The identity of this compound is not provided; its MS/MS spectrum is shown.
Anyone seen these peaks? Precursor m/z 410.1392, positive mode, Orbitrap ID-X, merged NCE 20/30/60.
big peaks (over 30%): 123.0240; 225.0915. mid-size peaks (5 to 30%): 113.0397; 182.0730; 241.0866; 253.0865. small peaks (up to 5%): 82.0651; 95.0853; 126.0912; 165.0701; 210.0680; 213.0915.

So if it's [M+H]+, the molecule itself is 410.1392 - 1.0073 = 409.1319 Da.
Accurate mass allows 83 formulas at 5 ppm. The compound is C23H20FNO5 (-1.5 ppm, 14 rings plus double bonds).
Proposed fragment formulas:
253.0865 C16H13O3+, loss of C7H8FNO2
225.0915 C15H13O2+, loss of C8H8FNO3
213.0915 C14H13O2+, loss of C9H8FNO3
182.0730 C13H10O+, loss of C10H11FNO4
165.0701 C13H9+, loss of C10H12FNO5
123.0240 C7H4FO+, loss of C16H17NO4
For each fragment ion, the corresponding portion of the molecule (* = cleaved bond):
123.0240 *C(=O)c1ccc(F)cc1
Conclusion: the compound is COc1ccc2cc(OCC3(C(=O)O)CN(C(=O)c4ccc(F)cc4)C3)ccc2c1, formula C23H20FNO5.
Superclass/class: Benzenoids / Naphthalenes
